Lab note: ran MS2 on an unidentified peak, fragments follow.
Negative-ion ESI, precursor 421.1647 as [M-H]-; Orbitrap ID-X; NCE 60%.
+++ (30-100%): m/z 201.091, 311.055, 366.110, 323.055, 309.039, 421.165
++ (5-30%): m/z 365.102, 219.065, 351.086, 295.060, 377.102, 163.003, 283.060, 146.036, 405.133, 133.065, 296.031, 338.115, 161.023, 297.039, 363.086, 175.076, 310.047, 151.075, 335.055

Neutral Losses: C4H8 (butene) to 365.102
Formula: C25H26O6
Smiles: CC(C)=CCc1cc(-c2cc(=O)c3c(O)cc(O)c(CC=C(C)C)c3o2)cc(O)c1O
Name: Epimedokoreanin B
